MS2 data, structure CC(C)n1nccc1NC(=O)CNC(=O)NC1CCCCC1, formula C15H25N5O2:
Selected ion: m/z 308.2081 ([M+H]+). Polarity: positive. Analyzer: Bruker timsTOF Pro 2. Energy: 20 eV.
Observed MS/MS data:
Intense:
183.1246 [C8H15N4O+]
Moderate:
308.2077 [C15H26N5O2+]; 209.1038 [C9H13N4O2+]; 141.0774 [C5H9N4O+]; 126.1030 [C6H12N3+]; 84.0558 [C3H6N3+]
Faint:
167.0569 [C6H7N4O2+]
CCS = 179.7
